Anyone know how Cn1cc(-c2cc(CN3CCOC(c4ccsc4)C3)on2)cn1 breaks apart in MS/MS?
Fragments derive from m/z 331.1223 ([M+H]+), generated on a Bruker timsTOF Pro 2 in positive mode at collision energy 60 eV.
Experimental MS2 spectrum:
- 97.011 <947> (C5H5S+)
- 105.058 <226>
- 108.056 <999> (C5H6N3+)
- 109.040 <288> (C5H5N2O+)
- 111.027 <489> (C6H7S+)
- 134.072 <458> (C7H8N3+)
- 136.022 <496> (C7H6NS+)
- 138.038 <251> (C7H8NS+)
CCS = 186.7
